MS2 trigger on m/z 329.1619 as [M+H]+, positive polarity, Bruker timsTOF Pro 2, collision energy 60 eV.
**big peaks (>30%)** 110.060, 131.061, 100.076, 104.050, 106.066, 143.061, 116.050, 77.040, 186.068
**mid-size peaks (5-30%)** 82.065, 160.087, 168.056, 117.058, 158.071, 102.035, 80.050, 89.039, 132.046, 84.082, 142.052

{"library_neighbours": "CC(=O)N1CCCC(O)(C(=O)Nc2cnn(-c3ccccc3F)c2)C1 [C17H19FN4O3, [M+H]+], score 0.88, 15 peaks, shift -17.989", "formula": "C17H20N4O3", "fragments": "186.068 C10H8N3O+, 143.061 C9H7N2+, 110.060 C6H8NO+, 106.066 C7H8N+, 104.050 C7H6N+, 100.076 C5H10NO+, 82.065 C5H8N+, 77.040 C6H5+", "smiles": "CC(=O)N1CCCC(O)(C(=O)Nc2cnn(-c3ccccc3)c2)C1"}
